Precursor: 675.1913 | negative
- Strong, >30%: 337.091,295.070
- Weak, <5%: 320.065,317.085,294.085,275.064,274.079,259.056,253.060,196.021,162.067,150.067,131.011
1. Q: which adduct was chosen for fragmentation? [2M-H]-
2. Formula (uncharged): C15H13F3N4O2
3. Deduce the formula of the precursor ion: C30H25F6N8O4-
4. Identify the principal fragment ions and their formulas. 337.091 C15H12F3N4O2-, 294.085 C14H11F3N3O-
5. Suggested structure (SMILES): c1c(O)nc(N)nc1C1CCN(C(=O)c2cc(F)c(F)cc2F)C1
6. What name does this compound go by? 2-amino-6-[1-(2,4,5-trifluorobenzoyl)pyrrolidin-3-yl]pyrimidin-4-ol
7. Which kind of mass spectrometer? Bruker timsTOF Pro 2
8. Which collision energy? 60 eV
9. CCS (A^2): 271.5
